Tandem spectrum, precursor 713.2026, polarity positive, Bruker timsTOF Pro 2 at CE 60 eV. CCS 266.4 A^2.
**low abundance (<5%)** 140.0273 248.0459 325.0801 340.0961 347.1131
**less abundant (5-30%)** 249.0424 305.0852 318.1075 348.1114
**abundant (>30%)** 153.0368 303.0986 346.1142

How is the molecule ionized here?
[2M+Na]+
Neutral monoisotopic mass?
345.1060
What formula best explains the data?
C16H16FN5OS
Which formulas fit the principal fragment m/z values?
153.0368 C8H9OS+
Please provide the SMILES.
CCc1cc(C(=O)Nc2cc(-n3nnnc3C)ccc2F)sc1C
